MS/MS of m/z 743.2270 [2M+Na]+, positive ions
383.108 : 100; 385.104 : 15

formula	C15H24N2O4S2
instrument	Bruker timsTOF Pro 2
collision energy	20/40/60 eV combined
ccs	264.8
